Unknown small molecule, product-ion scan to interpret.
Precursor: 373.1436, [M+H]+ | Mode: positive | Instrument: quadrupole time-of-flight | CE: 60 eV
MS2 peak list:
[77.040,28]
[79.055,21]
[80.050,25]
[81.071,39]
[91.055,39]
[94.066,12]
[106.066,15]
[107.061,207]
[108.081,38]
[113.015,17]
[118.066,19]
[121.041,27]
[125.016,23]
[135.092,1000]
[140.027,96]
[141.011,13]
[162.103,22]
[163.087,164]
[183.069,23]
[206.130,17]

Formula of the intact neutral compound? C19H21ClN4O2. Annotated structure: O=C1NCCN(C(=O)Cc2n[nH]c3c2CCCC3)C1c1ccccc1Cl.
